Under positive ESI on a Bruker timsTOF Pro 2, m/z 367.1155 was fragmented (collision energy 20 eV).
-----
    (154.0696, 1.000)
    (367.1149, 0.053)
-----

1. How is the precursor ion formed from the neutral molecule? [M+H]+
2. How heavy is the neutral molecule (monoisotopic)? 366.1072
3. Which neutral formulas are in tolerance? C15H22ClF2N2O2P (+1.8 ppm), C18H10N10 (-2.1 ppm), C17H22N2O3S2 (+2.8 ppm), C11H19ClN6O6 (+7.5 ppm); 126 CHNOPSFCl formulas within 10 ppm
4. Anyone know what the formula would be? C17H22N2O3S2
5. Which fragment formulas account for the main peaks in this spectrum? 154.0696 C8H12NS+
6. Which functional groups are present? amide, sulfone, benzene ring, thiazole
7. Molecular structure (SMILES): Cc1ccc(S(C)(=O)=O)cc1C(=O)NC(C)(C)c1nc(C)c(C)s1
